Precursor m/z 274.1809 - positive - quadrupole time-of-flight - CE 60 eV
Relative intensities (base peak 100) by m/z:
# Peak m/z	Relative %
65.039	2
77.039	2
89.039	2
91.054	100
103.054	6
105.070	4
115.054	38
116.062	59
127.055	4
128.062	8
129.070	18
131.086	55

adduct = [M+H]+
formula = C17H23NO2
smiles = CC1(C(=O)O)CCN(Cc2ccc3c(c2)CCC3)CC1
